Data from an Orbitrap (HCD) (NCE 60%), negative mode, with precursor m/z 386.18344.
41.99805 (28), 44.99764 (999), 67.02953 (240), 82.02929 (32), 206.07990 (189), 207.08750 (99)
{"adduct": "[M+HCOO]-", "neutral_mass": "341.1852", "formula": "C18H23N5O2", "fragments": "206.07990 C9H10N4O2-, 82.02929 C4H4NO-, 67.02953 C3H3N2-", "diagnostic_ions": "41.99805 = cyanate", "smiles": "Cc1ccc(N2CCN(CC(=O)NCCCn3ccnc3)C2=O)cc1"}
